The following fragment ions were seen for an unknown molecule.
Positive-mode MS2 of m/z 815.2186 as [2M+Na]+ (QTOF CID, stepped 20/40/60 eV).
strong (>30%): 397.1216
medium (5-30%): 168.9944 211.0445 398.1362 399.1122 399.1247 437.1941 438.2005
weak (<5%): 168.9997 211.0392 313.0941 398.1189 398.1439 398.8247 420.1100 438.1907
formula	C21H20N2O4S
smiles	CC(C)S(=O)(=O)c1ccccc1C(=O)Nc1ccc(Oc2ccccc2)cn1
name	N-(5-phenoxypyridin-2-yl)-2-(propane-2-sulfonyl)benzamide
